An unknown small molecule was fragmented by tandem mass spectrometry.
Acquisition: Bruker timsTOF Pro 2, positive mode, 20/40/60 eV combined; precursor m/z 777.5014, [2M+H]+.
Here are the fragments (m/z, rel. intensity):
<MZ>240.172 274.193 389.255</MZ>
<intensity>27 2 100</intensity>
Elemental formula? C21H32N4O3
Connectivity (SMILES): Cc1ccc(C)c(NC(=O)C(C)N2CCN(CC(=O)N3CCOCC3)CC2)c1
